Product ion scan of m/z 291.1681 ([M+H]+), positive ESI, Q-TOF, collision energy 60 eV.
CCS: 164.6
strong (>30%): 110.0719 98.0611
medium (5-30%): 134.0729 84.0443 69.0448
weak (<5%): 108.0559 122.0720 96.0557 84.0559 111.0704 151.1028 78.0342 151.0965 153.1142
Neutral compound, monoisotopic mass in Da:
290.1604
Which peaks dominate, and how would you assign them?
134.0729 C7H8N3+, 110.0719 C5H8N3+, 108.0559 C5H6N3+, 98.0611 C5H8NO+, 84.0443 C4H6NO+
The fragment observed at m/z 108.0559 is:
C5H6N3+
Which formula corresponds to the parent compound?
C12H18N8O
Which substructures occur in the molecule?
tertiary amine, morpholine
What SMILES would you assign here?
Cc1n[nH]c(C2CN(Cc3nnnn3C3CC3)CCO2)n1
